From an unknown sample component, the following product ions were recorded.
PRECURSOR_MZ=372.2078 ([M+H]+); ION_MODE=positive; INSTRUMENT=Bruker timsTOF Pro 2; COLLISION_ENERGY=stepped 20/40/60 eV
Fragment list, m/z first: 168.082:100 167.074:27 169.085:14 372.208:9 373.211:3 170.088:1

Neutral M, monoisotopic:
371.1998
Identify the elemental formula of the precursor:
C24H26N3O+
Formula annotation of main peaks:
168.082 C12H10N+, 167.074 C12H9N+
Which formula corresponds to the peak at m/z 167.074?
C12H9N+
Name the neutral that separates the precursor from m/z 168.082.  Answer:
C12H16N2O
MolecularFormula:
C24H25N3O
Number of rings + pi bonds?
14
What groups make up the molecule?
amide, secondary amine, benzene ring, pyridine, pyrrolidine
Translate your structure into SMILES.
O=C(c1ccccc1)N1CCC(CNC(c2ccccc2)c2ccccn2)C1
